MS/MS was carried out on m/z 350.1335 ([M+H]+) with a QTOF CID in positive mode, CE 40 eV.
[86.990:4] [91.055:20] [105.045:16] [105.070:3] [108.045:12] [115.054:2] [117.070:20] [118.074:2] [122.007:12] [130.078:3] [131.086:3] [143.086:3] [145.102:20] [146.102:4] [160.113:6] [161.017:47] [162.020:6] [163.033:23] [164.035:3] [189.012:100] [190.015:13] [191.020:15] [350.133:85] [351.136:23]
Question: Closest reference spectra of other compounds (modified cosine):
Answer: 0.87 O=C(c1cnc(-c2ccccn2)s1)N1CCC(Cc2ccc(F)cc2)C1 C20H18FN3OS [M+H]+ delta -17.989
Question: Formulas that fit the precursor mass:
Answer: C12H23F3NO5P (-1.1 ppm), C19H24ClNOS (-1.4 ppm), C9H24FN5O4S2 (+2.4 ppm), C20H19N3OS (+3.8 ppm); 74 CHNOPSFCl formulas within 10 ppm
Question: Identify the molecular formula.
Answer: C20H19N3OS
Question: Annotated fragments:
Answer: 189.012 C9H5N2OS+; 163.033 C8H7N2S+; 161.017 C8H5N2S+; 145.102 C11H13+; 91.055 C7H7+
Question: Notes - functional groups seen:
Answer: amide; benzene ring; pyridine; piperidine; thiazole
Question: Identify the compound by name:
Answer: 2-[5-(4-phenylpiperidine-1-carbonyl)-1,3-thiazol-2-yl]pyridine
Question: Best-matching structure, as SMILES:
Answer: O=C(c1cnc(-c2ccccn2)s1)N1CCC(c2ccccc2)CC1
